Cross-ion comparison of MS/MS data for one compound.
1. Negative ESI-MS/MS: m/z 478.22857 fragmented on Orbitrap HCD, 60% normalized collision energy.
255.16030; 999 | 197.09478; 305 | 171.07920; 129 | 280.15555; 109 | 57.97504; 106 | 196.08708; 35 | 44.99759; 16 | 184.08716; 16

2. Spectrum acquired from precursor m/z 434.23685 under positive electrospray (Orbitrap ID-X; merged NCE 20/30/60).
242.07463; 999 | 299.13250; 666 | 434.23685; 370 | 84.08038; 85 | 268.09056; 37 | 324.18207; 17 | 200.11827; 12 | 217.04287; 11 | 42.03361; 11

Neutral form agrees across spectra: 433.2304 from 478.22857 as [M+HCOO]-; 433.2296 from 434.23685 as [M+H]+.
Formula: C25H31N5S
Fragments: from the [M+H]+ precursor, 299.13250 C16H19N4S+, 268.09056 C15H14N3S+, 242.07463 C13H12N3S+, 84.08038 C5H10N+
Smiles: Cc1cccc(CCNC(=S)Nc2ccc3nc(N4CCN(C)CC4)cc(C)c3c2)c1
Name: 3-[4-METHYL-2-(4-METHYLPIPERAZIN-1-YL)QUINOLIN-6-YL]-1-[2-(3-METHYLPHENYL)ETHYL]THIOUREA
